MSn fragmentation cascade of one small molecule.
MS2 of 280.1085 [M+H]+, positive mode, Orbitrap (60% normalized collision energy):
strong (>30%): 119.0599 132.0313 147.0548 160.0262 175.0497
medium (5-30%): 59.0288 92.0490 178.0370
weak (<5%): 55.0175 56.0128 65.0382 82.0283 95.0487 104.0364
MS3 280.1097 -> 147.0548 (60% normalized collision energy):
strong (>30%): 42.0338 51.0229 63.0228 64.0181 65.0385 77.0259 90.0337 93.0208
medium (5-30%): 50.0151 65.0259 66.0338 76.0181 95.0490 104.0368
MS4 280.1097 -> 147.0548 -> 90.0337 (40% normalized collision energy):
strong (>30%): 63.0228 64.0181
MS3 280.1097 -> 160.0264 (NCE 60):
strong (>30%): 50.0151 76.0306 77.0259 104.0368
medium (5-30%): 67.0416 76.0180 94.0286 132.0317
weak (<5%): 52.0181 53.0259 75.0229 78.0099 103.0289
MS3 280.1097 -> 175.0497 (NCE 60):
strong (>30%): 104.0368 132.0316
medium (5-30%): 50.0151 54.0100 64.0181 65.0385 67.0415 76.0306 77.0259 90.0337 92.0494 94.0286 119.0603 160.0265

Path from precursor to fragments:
C13H15FN3O3+ -(C5H8FNO2)-> C8H7N2O+ -(C2H3NO)-> C6H4N+
C13H15FN3O3+ -(C5H11FNO)-> C8H4N2O2+
C13H15FN3O3+ -(C4H8FNO)-> C9H7N2O2+
1. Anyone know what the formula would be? C13H14FN3O3
2. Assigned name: (3-fluoro-1-{7-methoxypyrazolo[1,5-a]pyridine-3-carbonyl}azetidin-3-yl)methanol
3. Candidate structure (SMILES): COc1cccc2c(C(=O)N3CC(F)(CO)C3)cnn12
